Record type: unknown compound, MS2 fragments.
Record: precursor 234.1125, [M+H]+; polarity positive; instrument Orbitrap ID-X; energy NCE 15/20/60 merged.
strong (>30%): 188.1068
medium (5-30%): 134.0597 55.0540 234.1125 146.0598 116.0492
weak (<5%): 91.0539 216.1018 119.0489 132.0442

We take [M+H]+, so the intact neutral weighs 234.1125 - 1.0073 = 233.1052 Da.
How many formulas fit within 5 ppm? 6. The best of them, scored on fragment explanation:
C13H15NO3 +0.1 ppm, 100%
C11H17F2NS +1.1 ppm, 13%
C7H16N5O2P +4.6 ppm, 37%
Scoring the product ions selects C13H15NO3 (mass error +0.1 ppm, RDBE 7).
Going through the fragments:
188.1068 C12H14NO+, loss of formic acid (or H2O + CO) (CH2O2)
146.0598 C9H8NO+, loss of C4H8O2
134.0597 C8H8NO+, loss of C5H8O2
116.0492 C8H6N+, loss of C5H10O3
91.0539 C7H7+, loss of C6H9NO3; benzyl/tropylium
55.0540 C4H7+, loss of C9H9NO3
The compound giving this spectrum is (2R)-3-methyl-2-(1-oxo-2,3-dihydro-1H-isoindol-2-yl)butanoic acid, C13H15NO3, SMILES c1cccc2c1C(=O)N(C(C(=O)O)C(C)C)C2.
Compound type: Organic acids and derivatives > Carboxylic acids and derivatives
